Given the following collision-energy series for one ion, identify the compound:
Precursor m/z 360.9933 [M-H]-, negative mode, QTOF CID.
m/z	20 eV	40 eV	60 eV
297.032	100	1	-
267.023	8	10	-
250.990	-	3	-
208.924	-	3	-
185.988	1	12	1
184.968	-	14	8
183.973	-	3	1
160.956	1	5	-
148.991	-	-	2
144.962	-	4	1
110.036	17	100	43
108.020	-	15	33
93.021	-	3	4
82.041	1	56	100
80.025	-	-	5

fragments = 110.036 C4H4N3O-; 108.020 C4H2N3O-; 82.041 C3H4N3-
formula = C12H12Cl2N4O3S
smiles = O=S(=O)(c1cc(Cl)cc(Cl)c1)N1CCOCC1c1nc[nH]n1
